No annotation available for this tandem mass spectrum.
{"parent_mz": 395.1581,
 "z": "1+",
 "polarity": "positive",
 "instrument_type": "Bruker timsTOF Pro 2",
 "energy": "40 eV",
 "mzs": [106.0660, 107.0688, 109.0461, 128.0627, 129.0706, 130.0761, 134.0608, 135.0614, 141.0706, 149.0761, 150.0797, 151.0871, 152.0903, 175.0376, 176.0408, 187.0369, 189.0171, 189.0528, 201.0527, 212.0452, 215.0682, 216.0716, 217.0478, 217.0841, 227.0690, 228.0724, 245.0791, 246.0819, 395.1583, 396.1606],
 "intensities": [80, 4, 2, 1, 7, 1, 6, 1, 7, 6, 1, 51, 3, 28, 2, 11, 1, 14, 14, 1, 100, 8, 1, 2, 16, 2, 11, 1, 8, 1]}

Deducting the [M+H]+ adduct from the precursor gives 395.1581 - 1.0073 = 394.1508 Da.
Of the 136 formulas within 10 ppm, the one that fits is C20H21F3N2O3 (+1.0 ppm, RDBE 10).
Observed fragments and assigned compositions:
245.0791 C12H12F3O2+, loss of C8H10N2O
227.0690 C12H10F3O+, loss of C8H12N2O2
215.0682 C11H10F3O+, loss of C9H12N2O2
201.0527 C10H8F3O+, loss of C10H14N2O2
189.0528 C9H8F3O+, loss of C11H14N2O2
187.0369 C9H6F3O+, loss of C11H16N2O2
175.0376 C8H6F3O+, loss of C12H16N2O2
151.0871 C8H11N2O+, loss of C12H11F3O2
Parts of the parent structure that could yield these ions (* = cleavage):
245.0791 *C1(c2cccc(OC(F)(F)F)c2)CCOCC1
151.0871 *NC(=O)CCc1ccncc1
Here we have 3-(pyridin-4-yl)-N-{4-[3-(trifluoromethoxy)phenyl]oxan-4-yl}propanamide, C20H21F3N2O3, whose SMILES is O=C(CCc1ccncc1)NC1(c2cccc(OC(F)(F)F)c2)CCOCC1.
